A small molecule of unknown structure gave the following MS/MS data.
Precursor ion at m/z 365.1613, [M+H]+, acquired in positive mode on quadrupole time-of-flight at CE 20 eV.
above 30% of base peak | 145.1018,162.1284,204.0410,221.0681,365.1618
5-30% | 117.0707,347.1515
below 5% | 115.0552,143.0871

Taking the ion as [M+H]+, the neutral mass is 365.1613 - 1.0073 = 364.1540 Da.
Against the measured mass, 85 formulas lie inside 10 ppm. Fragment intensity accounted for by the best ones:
C12H22ClFN8O2 +0.5 ppm, 100%
C15H23F3N4OS -1.2 ppm, 95%
C20H20N4O3 +1.3 ppm, 99%
C17H21FN4O4 -1.8 ppm, 95%
C18H22F2N4S +1.9 ppm, 94%
Tied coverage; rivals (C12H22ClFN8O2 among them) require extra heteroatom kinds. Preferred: C20H20N4O3, +1.3 ppm, RDBE 13.
Fragment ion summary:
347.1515 C20H19N4O2+, loss of water (H2O)
221.0681 C9H9N4O3+, loss of C11H12
204.0410 C9H6N3O3+, loss of C11H15N
162.1284 C11H16N+, loss of C9H5N3O3
145.1018 C11H13+, loss of C9H8N4O3
117.0707 C9H9+, loss of C11H12N4O3
Possible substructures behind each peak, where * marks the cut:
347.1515 *c1nc2nc(C(=O)NCC3(c4ccccc4C)CC3)cc(C)c2c(=O)[nH]1
221.0681 *NC(=O)c1cc(C)c2c(=O)[nH]c(O)nc2n1
204.0410 *C(=O)c1cc(C)c2c(=O)[nH]c(O)nc2n1
162.1284 *NCC1(c2ccccc2C)CC1
The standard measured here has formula C20H20N4O3 and structure Cc1ccccc1C1(CNC(=O)c2cc(C)c3c(=O)[nH]c(O)nc3n2)CC1.
